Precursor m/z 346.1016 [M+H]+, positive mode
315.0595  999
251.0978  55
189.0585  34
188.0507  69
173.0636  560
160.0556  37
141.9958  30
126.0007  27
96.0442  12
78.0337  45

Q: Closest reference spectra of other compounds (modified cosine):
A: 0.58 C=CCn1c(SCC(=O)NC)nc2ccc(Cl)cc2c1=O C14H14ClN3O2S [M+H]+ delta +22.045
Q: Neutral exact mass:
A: 345.0947
Q: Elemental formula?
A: C17H16FN3O2S
Q: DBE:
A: 11
Q: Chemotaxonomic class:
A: Organoheterocyclic compounds > Pyrroles > Substituted pyrroles
Q: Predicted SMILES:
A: CNCc1cc(-c2ccccc2F)n(S(=O)(=O)c2cccnc2)c1
Q: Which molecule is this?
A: Vonoprazan
Q: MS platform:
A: Orbitrap ID-X
Q: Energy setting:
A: 20% (normalized)
